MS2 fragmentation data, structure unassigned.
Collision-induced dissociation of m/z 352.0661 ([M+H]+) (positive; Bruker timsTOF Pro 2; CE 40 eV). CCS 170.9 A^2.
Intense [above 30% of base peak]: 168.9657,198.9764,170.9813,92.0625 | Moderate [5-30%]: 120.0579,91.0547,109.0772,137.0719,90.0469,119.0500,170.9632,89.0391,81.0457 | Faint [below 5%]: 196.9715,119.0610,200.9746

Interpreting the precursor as [M+H]+ gives M = 352.0661 - 1.0073, i.e. 351.0588 Da.
The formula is C15H18BrN3O2 (+1.7 ppm, RDBE 8).
Assign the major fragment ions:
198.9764 C8H8BrO+, loss of C7H11N3O
170.9813 C7H8Br+, loss of C8H11N3O2
168.9657 C7H6Br+, loss of C8H13N3O2
120.0579 C6H6N3+, loss of C9H13BrO2
109.0772 C6H9N2+, loss of C9H10BrNO2
92.0625 C7H8+, loss of C8H11BrN3O2
91.0547 C7H7+, loss of C8H12BrN3O2; benzyl/tropylium
Give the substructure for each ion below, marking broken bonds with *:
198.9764 *Cc1cccc(Br)c1OC
170.9813 *Cc1cccc(Br)c1*
168.9657 *Cc1cccc(Br)c1*
Correct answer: COc1c(Br)cccc1CNC1CCOC1c1ccn[nH]1 with formula C15H18BrN3O2
